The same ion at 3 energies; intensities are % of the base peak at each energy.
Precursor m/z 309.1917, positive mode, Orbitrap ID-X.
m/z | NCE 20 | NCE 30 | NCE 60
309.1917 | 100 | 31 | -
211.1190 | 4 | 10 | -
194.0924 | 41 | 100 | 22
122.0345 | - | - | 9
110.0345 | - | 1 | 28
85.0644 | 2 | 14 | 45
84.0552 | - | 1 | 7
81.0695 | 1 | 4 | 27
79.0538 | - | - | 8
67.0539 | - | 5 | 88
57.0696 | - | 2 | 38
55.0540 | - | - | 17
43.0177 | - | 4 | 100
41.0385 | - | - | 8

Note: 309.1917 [C15H25N4O3+] is the top peak at low CE, replaced by 43.0177 [C2H3O+] once the energy is high.
1. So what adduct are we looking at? [M+H]+
2. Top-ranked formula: C15H24N4O3
3. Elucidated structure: O=C(Nc1cnn(CC2CCCO2)c1)NC1CCC(O)CC1
